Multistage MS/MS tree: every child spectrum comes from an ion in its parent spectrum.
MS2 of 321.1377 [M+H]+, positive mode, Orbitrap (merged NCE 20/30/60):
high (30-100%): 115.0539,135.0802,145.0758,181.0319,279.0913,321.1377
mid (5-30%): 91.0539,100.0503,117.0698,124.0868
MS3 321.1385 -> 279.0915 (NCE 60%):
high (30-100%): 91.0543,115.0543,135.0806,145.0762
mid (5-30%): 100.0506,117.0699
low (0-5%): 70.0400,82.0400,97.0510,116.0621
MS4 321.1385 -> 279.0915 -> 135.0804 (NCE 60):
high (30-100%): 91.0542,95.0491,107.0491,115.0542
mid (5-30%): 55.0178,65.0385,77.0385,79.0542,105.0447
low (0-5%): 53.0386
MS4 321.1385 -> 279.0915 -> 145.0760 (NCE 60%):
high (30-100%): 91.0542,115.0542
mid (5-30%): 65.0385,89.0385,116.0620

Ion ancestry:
C15H21N4O2S+ -(C3H6)-> C12H15N4O2S+
formula: C15H20N4O2S
smiles: CC(C)n1ncnc1CNS(=O)(=O)c1ccc2c(c1)CCC2
